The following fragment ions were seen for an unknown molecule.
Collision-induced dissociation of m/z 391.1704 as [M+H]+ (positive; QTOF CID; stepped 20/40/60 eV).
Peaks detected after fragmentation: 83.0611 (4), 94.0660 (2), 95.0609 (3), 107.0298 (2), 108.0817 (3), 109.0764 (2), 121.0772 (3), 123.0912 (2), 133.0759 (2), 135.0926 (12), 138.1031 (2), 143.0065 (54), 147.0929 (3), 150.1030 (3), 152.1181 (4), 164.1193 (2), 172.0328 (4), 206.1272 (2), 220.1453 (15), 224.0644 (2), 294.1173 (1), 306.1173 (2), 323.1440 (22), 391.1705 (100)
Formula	C20H24ClFN4O
Smiles	O=C(NCC1CN(Cc2cccc(Cl)c2F)CC1c1cncn1C)C1CC1
